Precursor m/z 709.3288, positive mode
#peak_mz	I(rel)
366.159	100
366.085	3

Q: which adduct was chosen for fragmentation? [2M+Na]+. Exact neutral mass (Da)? 343.1696. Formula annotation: C19H22FN3O2. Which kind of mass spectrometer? Bruker timsTOF Pro 2. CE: 20 eV. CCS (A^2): 255.1.
